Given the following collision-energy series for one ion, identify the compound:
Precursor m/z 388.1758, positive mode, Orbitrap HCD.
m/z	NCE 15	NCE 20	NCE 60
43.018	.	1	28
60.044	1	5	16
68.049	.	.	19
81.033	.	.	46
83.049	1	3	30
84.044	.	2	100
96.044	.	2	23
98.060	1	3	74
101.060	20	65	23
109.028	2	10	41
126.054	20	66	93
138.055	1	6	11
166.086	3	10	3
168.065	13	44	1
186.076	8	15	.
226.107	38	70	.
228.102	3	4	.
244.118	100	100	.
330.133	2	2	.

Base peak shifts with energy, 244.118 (C11H18NO5+) first, then 84.044 (C4H6NO+) at the top of the ramp.
Adduct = [M+H]+
Fragments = 244.118 C11H18NO5+; 226.107 C11H16NO4+; 186.076 C8H12NO4+; 168.065 C8H10NO3+; 138.055 C7H8NO2+; 126.054 C6H8NO2+; 109.028 C6H5O2+; 101.060 C5H9O2+
Formula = C21H25NO6
Smiles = CC(=O)NC1C(Oc2cccc3ccccc23)OC2COC(C)(C)OC2C1O
